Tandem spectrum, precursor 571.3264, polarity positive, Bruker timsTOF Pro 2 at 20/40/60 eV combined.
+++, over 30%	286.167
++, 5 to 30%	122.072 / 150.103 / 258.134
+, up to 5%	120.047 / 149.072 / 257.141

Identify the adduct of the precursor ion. [2M+H]+. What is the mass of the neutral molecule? 285.1590. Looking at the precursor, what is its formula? C30H39N10O2+. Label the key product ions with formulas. 286.167 C15H20N5O+, 258.134 C13H16N5O+, 150.103 C8H12N3+. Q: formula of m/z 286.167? C15H20N5O+. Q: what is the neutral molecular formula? C15H19N5O. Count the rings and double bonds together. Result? 9. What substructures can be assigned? amide; pyridine. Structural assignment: Cc1cncc(C(=O)NCc2nnc(C3CCC3)n2C)c1.
